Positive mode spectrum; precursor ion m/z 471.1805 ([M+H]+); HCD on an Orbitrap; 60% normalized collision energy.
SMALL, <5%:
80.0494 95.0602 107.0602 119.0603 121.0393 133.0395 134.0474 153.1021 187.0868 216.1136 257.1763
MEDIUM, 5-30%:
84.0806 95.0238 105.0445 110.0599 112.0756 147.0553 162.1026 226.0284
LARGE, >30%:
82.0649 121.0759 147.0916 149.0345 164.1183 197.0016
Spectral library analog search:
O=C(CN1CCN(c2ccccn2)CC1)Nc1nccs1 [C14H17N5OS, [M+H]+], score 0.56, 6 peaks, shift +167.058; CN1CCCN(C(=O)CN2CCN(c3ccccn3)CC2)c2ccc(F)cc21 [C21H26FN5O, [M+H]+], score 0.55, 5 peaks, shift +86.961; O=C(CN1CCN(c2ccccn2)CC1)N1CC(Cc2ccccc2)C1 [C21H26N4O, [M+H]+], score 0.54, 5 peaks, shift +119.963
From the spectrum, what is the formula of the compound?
C22H26N6O4S
Major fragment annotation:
197.0016 C7H5N2O3S+; 164.1183 C9H14N3+; 147.0916 C9H11N2+; 121.0759 C7H9N2+; 82.0649 C5H8N+
Title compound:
1-(1-{[5-(1H-PYRAZOL-5-YL)FURAN-2-YL]SULFONYL}PIPERIDINE-4-CARBONYL)-4-(PYRIDIN-2-YL)PIPERAZINE
Candidate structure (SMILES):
O=C(C1CCN(S(=O)(=O)c2ccc(-c3ccn[nH]3)o2)CC1)N1CCN(c2ccccn2)CC1
